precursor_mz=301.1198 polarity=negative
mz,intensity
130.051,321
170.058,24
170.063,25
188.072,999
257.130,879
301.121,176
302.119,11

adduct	[M-H]-
formula	C16H18N2O4
neutral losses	CO2 (carbon dioxide) to 257.130
smiles	O=C(O)C1COCCN1C(=O)CCc1ccc2[nH]ccc2c1
instrument	Bruker timsTOF Pro 2
collision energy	20 eV
ccs	178.8
